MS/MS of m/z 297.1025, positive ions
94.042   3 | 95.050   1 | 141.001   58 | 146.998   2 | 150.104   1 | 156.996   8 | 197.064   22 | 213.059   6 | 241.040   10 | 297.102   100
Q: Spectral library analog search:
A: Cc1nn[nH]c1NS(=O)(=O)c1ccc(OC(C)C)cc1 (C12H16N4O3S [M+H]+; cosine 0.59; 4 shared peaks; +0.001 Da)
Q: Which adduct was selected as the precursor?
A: [M+H]+
Q: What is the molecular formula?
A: C12H16N4O3S
Q: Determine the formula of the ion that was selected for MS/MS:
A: C12H17N4O3S+
Q: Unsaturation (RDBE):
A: 7
Q: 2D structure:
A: CC(C)COc1ccc(S(=O)(=O)Nc2c[nH]nn2)cc1
Q: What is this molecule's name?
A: 4-(2-methylpropoxy)-N-(1H-1,2,3-triazol-4-yl)benzene-1-sulfonamide
Q: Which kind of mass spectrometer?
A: Bruker timsTOF Pro 2
Q: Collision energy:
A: 20 eV
Q: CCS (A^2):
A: 177.5
